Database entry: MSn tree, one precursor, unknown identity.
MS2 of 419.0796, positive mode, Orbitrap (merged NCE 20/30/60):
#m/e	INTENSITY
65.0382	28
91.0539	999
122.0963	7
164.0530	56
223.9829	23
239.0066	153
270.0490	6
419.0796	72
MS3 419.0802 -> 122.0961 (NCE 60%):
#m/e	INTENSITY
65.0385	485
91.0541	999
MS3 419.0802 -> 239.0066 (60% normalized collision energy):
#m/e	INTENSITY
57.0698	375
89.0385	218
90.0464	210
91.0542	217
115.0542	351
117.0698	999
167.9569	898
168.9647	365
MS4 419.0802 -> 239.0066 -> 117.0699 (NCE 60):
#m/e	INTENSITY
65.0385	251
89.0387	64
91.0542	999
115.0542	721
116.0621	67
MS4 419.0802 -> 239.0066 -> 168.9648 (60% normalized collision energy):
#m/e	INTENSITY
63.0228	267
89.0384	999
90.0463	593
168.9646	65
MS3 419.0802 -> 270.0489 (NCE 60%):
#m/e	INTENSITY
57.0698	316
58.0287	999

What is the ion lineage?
C20H24BrN2OS+ -(C12H12BrNOS)-> C8H12N+
C20H24BrN2OS+ -(C9H12N2S)-> C11H12BrO+
Question: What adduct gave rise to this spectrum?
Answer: [M+H]+
Question: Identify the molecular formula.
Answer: C20H23BrN2OS
Question: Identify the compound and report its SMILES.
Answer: CN(Cc1ccccc1)C(=S)NC(=O)c1ccc(C(C)(C)C)c(Br)c1
